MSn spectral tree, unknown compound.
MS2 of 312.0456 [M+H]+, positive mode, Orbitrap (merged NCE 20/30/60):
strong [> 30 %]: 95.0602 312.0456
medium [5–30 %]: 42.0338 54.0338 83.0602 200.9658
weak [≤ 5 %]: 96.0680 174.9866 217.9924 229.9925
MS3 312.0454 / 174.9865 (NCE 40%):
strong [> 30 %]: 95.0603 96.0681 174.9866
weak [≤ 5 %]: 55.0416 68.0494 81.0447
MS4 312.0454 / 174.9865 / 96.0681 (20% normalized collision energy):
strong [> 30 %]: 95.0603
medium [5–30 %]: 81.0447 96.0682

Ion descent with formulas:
C11H15BrN5O+, minus C6H7N3O gives C5H8BrN2+, minus Br gives C5H8N2+
Formula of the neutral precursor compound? C11H14BrN5O
Which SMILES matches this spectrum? Cc1nn(C)c(C(=O)NCc2cnn(C)c2)c1Br
